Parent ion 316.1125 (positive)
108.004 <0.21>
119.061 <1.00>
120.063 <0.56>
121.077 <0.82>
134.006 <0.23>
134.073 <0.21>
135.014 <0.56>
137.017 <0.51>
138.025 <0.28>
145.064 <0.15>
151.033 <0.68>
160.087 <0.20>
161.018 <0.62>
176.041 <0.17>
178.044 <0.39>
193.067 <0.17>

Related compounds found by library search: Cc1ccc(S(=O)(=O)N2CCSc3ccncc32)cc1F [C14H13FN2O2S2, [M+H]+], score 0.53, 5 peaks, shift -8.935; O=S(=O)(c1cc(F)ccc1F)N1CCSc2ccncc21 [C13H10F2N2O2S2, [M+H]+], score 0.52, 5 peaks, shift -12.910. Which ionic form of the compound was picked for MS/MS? [M+H]+. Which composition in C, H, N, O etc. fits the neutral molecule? C16H17N3O2S. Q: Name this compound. 4-(1,3-dimethyl-1H-pyrazol-4-yl)-2-[(4-methoxyphenoxy)methyl]-1,3-thiazole. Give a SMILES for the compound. COc1ccc(OCc2nc(-c3cn(C)nc3C)cs2)cc1. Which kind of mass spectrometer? Bruker timsTOF Pro 2. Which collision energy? 60 eV. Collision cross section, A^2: 183.5.
